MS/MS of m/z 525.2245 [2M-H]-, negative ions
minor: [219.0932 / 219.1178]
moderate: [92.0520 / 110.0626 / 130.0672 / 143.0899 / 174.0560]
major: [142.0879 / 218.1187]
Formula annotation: C14H17NO4
What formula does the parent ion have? C28H33N2O8-
Substructure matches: carboxylic acid, amide, methoxy, benzene ring
Please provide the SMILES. COCC1(C(=O)Nc2cccc(C(=O)O)c2)CCC1
Instrument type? Bruker timsTOF Pro 2
Which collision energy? 60 eV
CCS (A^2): 234.3
